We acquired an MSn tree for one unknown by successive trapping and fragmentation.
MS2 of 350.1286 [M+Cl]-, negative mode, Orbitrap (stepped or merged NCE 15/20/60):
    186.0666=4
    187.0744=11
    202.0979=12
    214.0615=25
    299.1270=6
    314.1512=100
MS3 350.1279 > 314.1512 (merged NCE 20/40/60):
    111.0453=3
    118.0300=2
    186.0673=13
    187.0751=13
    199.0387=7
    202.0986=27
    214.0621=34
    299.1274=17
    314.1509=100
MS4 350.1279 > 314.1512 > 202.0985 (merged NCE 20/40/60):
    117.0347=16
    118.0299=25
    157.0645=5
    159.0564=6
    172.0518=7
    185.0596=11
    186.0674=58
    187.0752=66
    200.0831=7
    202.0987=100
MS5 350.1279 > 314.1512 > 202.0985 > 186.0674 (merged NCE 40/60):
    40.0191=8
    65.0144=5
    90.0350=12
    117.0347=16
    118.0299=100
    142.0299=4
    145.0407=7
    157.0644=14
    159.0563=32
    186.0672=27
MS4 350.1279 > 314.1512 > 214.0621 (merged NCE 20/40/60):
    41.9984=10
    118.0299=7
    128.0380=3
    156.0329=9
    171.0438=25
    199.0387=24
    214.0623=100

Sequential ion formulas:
C17H21ClN3O3- -(ClH)-> C17H20N3O3- -(C6H8O2)-> C11H12N3O- -(CH4)-> C10H8N3O-
C17H21ClN3O3- -(ClH)-> C17H20N3O3- -(C6H12O)-> C11H8N3O2-
Based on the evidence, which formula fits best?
C17H21N3O3
Which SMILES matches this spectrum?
COc1cccc(-c2cc(NC(=O)C3CCOCC3)n(C)n2)c1
